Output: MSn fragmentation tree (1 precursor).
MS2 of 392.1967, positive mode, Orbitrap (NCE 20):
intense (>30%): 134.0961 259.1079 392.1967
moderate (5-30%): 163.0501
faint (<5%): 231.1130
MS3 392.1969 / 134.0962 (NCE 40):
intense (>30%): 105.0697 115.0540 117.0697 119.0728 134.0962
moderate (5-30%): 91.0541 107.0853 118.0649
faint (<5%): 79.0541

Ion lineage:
C23H26N3O3+, minus C14H14N2O3 gives C9H12N+
{"adduct": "[M+H]+", "formula": "C23H25N3O3", "smiles": "O=C(CCCCCn1c(=O)[nH]c2ccccc2c1=O)N1CCc2ccccc2C1"}
